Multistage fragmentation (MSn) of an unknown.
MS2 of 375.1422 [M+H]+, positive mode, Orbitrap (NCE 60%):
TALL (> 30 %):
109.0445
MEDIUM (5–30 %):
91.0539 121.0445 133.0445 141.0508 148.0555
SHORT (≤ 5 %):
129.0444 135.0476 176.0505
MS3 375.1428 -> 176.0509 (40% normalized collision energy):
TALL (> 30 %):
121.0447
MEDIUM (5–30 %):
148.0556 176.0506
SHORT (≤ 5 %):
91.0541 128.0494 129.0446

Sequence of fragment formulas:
C19H18F3N4O+ -(C9H11F2N3)-> C10H7FNO+
- what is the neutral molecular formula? C19H17F3N4O
- Connectivity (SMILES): CC(c1ccc(F)c(F)c1)N(C)C(=O)c1cn(Cc2cccc(F)c2)nn1
